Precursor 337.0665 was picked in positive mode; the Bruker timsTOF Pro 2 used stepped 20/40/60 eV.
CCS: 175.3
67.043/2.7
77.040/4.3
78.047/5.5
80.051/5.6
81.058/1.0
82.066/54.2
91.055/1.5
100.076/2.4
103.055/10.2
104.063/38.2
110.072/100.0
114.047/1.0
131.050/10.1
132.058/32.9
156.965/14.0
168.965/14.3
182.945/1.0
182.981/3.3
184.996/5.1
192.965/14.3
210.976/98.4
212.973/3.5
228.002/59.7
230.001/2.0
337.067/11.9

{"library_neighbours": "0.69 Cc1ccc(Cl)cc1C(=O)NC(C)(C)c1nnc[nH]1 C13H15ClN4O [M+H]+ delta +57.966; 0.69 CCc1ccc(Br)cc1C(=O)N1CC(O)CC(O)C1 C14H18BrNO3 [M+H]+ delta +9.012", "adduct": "[M+H]+", "formula": "C14H17BrN4O", "smiles": "CCc1ccc(Br)cc1C(=O)NC(C)(C)c1c[nH]nn1"}
